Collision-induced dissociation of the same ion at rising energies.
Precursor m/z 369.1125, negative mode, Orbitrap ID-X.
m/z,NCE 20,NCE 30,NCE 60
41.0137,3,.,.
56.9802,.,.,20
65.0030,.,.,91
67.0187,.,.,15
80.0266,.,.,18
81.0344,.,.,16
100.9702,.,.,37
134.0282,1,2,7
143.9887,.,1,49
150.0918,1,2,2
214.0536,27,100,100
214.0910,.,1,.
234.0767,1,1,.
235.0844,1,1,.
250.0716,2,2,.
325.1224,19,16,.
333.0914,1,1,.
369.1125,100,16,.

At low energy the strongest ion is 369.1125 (C16H21N2O6S-), but at high energy 214.0536 (C9H12NO3S-) outgrows it.
Q: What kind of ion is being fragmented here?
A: [M-H]-
Q: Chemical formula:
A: C16H22N2O6S
Q: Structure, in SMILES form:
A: Cc1oc(C(=O)N2CCCC(C(=O)O)C2)cc1S(=O)(=O)N1CCCC1
